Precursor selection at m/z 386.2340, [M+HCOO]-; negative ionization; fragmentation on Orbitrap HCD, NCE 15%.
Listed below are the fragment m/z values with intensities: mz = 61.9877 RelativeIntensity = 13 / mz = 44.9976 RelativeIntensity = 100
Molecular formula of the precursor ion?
C23H32NO4-
Chemical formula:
C22H31NO2
Note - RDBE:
8
What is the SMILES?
CCCC(NC(CCC)C(O)c1ccccc1)C(O)c1ccccc1
